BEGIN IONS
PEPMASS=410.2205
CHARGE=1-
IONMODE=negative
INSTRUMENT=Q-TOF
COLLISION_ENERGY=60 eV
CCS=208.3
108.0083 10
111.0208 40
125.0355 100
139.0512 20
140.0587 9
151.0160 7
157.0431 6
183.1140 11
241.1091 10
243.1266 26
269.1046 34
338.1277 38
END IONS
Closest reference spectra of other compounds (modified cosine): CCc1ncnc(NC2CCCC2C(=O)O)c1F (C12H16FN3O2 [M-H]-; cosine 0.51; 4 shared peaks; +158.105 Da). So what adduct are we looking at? [M-H]-. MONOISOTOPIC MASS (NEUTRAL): 411.2270. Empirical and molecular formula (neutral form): C22H29N5O3. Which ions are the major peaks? 338.1277 C17H16N5O3-; 269.1046 C14H13N4O2-; 111.0208 C4H3N2O2-. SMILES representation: CCCC1(CCC)NC(=O)N(CC(=O)Nc2c(C)nn(-c3ccccc3)c2C)C1=O.
